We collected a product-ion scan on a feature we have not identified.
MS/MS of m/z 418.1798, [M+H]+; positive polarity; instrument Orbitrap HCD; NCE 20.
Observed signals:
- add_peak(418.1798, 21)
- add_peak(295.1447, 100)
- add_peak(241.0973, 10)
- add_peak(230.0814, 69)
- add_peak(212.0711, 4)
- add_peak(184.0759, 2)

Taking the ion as [M+H]+, the neutral mass is 418.1798 - 1.0073 = 417.1725 Da.
Mass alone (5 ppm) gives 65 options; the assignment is C21H27N3O4S, error +0.7 ppm, RDBE 10.
How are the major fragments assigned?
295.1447 C18H19N2O2+, loss of C3H9NO2S
241.0973 C14H13N2O2+, loss of C7H15NO2S
212.0711 C13H10NO2+, loss of C8H18N2O2S
Annotation: CCS(=O)(=O)N(C)C1CCN(C(=O)c2nc(-c3ccccc3)oc2C2CC2)CC1, C21H27N3O4S
